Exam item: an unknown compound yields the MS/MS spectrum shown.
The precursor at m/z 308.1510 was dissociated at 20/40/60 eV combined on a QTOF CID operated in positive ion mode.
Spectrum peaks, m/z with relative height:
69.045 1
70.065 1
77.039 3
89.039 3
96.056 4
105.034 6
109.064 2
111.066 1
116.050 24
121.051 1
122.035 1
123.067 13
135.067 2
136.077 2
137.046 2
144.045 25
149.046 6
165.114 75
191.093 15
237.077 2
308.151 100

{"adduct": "[M+H]+", "formula": "C17H17N5O", "smiles": "O=C(Nc1cncnc1N1CCCC1)c1cccc2cc[nH]c12"}
